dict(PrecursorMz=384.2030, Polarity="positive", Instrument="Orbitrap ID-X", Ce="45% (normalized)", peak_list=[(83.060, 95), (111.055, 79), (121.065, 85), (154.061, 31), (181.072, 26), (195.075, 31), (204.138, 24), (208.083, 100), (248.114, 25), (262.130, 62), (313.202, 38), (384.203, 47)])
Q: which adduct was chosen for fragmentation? [M+H]+
Top-ranked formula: C20H25N5O3
Which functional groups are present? methoxy; aniline nitrogen; benzene ring; piperidine; imidazole; pyrimidine
Report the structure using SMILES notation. COc1ccccc1CC1CCN(c2nc3c(c(=O)[nH]c(=O)n3C)n2C)CC1
